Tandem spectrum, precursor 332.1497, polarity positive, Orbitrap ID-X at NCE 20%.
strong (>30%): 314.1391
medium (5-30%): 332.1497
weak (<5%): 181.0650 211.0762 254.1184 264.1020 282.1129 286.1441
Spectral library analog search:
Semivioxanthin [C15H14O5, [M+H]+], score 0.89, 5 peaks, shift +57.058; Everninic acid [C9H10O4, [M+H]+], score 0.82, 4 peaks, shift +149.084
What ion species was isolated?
[M+H]+
Deduce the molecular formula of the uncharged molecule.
C18H21NO5
Parent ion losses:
H2O (water) to 314.1391
Superclass/class:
Amaryllidaceae alkaloids / Tazettine-type amaryllidaceae alkaloids
Structural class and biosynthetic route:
Alkaloids > Tyrosine alkaloids > Amarylidaceae alkaloids
Which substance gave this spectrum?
Tazettine
Deduced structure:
COC1C=CC23c4cc5c(cc4COC2(O)CN(C)C3C1)OCO5
Source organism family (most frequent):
Amaryllidaceae
